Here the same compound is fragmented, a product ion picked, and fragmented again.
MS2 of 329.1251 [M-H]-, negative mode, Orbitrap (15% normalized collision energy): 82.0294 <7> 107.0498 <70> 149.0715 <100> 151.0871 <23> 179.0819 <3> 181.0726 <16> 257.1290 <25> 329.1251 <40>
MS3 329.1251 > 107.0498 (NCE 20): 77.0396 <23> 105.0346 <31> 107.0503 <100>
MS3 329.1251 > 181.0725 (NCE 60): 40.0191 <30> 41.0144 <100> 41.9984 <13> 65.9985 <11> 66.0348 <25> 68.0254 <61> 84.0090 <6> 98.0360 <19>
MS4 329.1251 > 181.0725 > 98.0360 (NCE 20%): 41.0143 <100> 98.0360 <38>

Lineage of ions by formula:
C16H17N4O4- -(C9H10N4O3)-> C7H7O-
C16H17N4O4- -(C9H8O2)-> C7H9N4O2- -(C4H5NO)-> C3H4N3O-
Question: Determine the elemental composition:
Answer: C16H18N4O4
Question: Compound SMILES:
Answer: O=C(O)Cn1cc(C(=O)N2CCC(OCc3ccccc3)C2)nn1
